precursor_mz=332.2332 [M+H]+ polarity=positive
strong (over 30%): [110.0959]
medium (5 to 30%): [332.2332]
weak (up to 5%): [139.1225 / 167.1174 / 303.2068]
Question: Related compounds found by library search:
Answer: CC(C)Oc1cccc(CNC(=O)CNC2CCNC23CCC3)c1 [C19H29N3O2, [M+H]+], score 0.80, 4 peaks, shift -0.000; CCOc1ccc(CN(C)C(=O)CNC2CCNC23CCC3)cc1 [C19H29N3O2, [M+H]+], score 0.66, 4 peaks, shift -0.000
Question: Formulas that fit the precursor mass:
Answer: C19H29N3O2 (-0.2 ppm), C12H29N9S (-2.2 ppm), C14H30ClN7 (+2.4 ppm), C16H30FN3O3 (-3.6 ppm), C14H29F4N3O (+3.8 ppm); 7 CHNOPSFCl formulas within 5 ppm
Question: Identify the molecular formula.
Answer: C19H29N3O2
Question: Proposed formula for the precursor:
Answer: C19H30N3O2+
Question: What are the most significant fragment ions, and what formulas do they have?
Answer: 139.1225 C8H15N2+, 110.0959 C7H12N+
Question: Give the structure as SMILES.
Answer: CCOCc1ccc(CNC(=O)CNC2CCNC23CCC3)cc1
Question: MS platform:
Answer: Orbitrap ID-X
Question: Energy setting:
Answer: NCE 20
